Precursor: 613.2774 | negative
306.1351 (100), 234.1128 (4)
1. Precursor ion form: [2M-H]-
2. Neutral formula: C16H21NO5
3. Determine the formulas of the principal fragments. 306.1351 C16H20NO5-, 234.1128 C13H16NO3-
4. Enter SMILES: c1(C(=O)N(CCC(=O)O)C2CCOCC2)ccc(OC)cc1
5. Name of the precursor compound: 3-[1-(4-methoxyphenyl)-N-(oxan-4-yl)formamido]propanoic acid
6. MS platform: Bruker timsTOF Pro 2
7. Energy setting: 20 eV
8. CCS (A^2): 244.5
